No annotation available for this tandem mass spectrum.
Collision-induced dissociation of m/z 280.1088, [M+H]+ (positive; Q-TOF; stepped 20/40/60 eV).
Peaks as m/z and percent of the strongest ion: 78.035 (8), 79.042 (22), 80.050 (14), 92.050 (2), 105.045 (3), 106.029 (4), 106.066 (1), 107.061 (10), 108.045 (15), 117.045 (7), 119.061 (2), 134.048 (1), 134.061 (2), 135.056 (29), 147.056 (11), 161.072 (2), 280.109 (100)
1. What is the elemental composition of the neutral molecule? C16H13N3O2
2. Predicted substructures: amide; nitrile; benzene ring; pyridine
3. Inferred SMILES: C1C(Oc2ccc(C#N)cc2)CN1C(=O)c1cccnc1
